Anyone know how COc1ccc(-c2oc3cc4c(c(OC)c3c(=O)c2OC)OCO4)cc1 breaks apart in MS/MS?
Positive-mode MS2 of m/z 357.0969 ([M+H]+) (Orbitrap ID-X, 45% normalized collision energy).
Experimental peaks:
# MID-SIZE PEAKS
357.097 [C19H17O7+],327.050 [C17H11O7+],324.063 [C18H12O6+],323.055 [C18H11O6+],314.079 [C17H14O6+],313.071 [C17H13O6+],312.063 [C17H12O6+],309.040 [C17H9O6+],271.060,267.065 [C16H11O4+],237.055,145.065
# BIG PEAKS
341.065 [C18H13O7+],299.055 [C16H11O6+],296.068 [C17H12O5+],268.073 [C16H12O4+]
